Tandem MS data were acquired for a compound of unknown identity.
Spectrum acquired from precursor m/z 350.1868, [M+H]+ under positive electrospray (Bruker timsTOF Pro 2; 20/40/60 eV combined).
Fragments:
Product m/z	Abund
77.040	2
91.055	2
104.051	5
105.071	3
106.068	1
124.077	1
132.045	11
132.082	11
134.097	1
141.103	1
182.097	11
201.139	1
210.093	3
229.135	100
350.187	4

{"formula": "C21H23N3O2", "smiles": "C=CCN1CCC(NC(C(=O)Nc2ccccc2)c2ccccc2)C1=O"}
